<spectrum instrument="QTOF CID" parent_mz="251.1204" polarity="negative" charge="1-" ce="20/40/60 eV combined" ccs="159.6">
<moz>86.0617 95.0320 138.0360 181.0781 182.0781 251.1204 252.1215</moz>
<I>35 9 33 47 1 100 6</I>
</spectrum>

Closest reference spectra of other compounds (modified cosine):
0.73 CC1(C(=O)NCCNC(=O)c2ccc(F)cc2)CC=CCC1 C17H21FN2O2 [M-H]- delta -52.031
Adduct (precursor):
[M-H]-
Monoisotopic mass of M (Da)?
252.1274
What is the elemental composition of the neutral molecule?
C13H17FN2O2
Putative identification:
N-{2-[(4-fluorophenyl)formamido]ethyl}-2-methylpropanamide
Structure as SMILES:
CC(C)C(=O)NCCNC(=O)c1ccc(F)cc1
